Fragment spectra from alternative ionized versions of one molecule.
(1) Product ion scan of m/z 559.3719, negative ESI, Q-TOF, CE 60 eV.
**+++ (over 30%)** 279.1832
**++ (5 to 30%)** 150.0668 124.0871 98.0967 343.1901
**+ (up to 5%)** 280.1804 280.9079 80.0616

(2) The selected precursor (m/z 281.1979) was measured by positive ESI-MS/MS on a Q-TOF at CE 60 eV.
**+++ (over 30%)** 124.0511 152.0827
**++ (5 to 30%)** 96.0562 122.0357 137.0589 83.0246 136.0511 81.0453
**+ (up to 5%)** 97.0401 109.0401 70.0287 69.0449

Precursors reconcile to 280.1896 from 559.3719 as [2M-H]-, 280.1906 from 281.1979 as [M+H]+.
Question: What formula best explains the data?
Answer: C14H24N4O2
Question: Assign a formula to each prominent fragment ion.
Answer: from the [M+H]+ precursor, 152.0827 C7H10N3O+, 137.0589 C8H9O2+, 124.0511 C5H6N3O+, 122.0357 C5H4N3O+, 96.0562 C4H6N3+
Question: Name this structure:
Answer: 2-ethyl-N-(3-ethyl-1-methyl-1H-pyrazol-5-yl)-2-methylmorpholine-4-carboxamide
Question: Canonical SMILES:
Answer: CCc1cc(NC(=O)N2CCOC(C)(CC)C2)n(C)n1
